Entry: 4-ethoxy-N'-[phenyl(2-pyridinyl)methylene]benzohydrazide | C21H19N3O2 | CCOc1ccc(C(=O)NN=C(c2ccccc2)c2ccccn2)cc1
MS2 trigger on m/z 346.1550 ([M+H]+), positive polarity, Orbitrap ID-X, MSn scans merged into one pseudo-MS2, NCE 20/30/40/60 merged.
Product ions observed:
mz,intensity,formula
65.038,54,C5H5+
93.033,4,C6H5O+
111.044,15,
121.028,79,C7H5O2+
121.039,19,
149.059,100,C9H9O2+
346.155,13,C21H20N3O2+
